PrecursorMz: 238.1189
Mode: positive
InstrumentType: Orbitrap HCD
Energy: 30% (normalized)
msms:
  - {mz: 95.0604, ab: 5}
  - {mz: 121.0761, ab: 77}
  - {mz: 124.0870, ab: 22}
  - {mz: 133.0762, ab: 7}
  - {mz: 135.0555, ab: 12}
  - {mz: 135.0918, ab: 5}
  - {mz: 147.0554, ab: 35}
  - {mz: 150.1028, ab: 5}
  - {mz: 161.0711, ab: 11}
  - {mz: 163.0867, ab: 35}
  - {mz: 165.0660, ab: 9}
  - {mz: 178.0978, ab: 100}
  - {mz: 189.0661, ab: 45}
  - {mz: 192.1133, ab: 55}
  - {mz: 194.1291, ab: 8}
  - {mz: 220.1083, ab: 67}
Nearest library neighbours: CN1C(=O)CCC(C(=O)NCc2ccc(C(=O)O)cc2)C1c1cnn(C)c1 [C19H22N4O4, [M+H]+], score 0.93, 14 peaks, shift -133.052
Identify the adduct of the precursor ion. [M+H]+
Which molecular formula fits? C11H15N3O3
Which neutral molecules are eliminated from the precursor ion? H2O (water) to 220.1083, CH2O2 (formic acid (or H2O + CO)) to 192.1133
Compute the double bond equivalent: 6
Can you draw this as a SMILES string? CN1C(=O)CCC(C(=O)O)C1c1cnn(C)c1
